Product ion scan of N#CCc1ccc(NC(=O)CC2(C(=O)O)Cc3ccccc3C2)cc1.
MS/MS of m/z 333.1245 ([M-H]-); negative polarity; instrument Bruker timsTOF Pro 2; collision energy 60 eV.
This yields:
No.	m/z (Th)	Height
1	115.0554	672
2	127.0546	20
3	129.0709	635
4	131.0485	66
5	131.0636	23
6	156.0576	318
7	157.0672	999
8	183.0450	525
